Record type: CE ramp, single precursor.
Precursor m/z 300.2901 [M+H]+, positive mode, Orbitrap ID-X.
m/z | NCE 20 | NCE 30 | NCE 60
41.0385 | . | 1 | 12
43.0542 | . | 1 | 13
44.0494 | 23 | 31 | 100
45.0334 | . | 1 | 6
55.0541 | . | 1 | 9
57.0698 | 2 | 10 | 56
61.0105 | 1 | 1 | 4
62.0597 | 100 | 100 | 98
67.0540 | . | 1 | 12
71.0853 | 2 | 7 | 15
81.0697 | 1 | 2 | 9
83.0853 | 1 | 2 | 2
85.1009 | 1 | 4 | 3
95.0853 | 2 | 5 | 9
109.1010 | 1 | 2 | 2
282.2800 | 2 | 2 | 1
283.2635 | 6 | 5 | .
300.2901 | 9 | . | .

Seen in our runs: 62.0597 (C2H8NO+) tops the low-energy scan, 44.0494 (C2H6N+) tops the high-energy scan.
fragments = 71.0853 C5H11+, 67.0540 C5H7+, 62.0597 C2H8NO+, 57.0698 C4H9+, 44.0494 C2H6N+, 43.0542 C3H7+, 41.0385 C3H5+
formula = C18H37NO2
class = Organic acids and derivatives > Carboximidic acids and derivatives > Carboximidic acids
np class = Fatty acids / Fatty amides / N-acyl ethanolamines (endocannabinoids)
name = Palmitoylethanolamide
smiles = CCCCCCCCCCCCCCCC(=O)NCCO
reported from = Caenorhabditis elegans
